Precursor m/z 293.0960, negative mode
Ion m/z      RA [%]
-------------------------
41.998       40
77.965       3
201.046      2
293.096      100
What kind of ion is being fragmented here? [M-H]-
Neutral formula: C14H18N2O3S
Key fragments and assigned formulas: 41.998 CNO-
Contained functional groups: amide, sulfonamide, pyridine
Structure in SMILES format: O=C(NS(=O)(=O)Cc1cccnc1)C1CCC2CC2C1
Instrument: Orbitrap ID-X
Collision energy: NCE 20/45/60 merged
